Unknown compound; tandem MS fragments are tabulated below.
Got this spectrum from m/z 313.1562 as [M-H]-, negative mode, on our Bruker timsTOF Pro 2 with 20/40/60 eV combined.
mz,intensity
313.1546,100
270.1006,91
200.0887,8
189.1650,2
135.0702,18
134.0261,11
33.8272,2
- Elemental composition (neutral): C18H22N2O3
- Molecular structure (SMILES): O(c1ccc(NC(=O)c2cc(CCC)[nH]c(=O)c2)cc1)C(C)C
- Name: 2-oxo-N-[4-(propan-2-yloxy)phenyl]-6-propyl-1,2-dihydropyridine-4-carboxamide
